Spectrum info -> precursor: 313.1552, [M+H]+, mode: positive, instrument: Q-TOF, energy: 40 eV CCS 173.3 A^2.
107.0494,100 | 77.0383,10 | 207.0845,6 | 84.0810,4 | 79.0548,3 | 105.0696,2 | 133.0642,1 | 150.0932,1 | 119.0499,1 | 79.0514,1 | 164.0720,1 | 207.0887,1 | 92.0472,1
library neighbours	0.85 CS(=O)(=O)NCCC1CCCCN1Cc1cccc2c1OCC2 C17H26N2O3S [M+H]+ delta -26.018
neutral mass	312.1474
candidate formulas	C11H26ClN4O2P (-0.9 ppm), C18H20N2O3 (+1.7 ppm), C15H24ClF3O (+3.7 ppm), C10H25ClN6OS (-6.4 ppm), C11H17FN8O2 (+6.6 ppm); 37 CHNOPSFCl formulas within 10 ppm
formula	C18H20N2O3
precursor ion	C18H21N2O3+
fragments	107.0494 C7H7O+, 79.0548 C6H7+, 77.0383 C6H5+
smiles	CN(Cc1cccc(O)c1)C(=O)NCC1Cc2ccccc2O1
name	3-[(2,3-dihydro-1-benzofuran-2-yl)methyl]-1-[(3-hydroxyphenyl)methyl]-1-methylurea
